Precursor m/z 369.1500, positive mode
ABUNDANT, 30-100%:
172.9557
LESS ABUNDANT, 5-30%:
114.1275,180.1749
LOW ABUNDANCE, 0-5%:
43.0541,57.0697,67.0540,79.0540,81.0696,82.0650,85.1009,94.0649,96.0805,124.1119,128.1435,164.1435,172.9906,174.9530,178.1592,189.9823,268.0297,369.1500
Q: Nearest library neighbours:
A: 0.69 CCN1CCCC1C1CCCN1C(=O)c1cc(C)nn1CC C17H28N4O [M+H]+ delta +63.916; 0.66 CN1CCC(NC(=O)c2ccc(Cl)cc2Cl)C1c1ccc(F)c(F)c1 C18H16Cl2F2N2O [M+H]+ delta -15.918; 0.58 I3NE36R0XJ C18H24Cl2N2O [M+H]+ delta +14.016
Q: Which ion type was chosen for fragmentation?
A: [M+H]+
Q: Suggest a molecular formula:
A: C19H26Cl2N2O
Q: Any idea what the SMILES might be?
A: CC(C)(C)CCN1CC2C(CNC(=O)c3cc(Cl)cc(Cl)c3)C2C1
Q: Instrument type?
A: Orbitrap ID-X
Q: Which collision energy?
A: NCE 45%
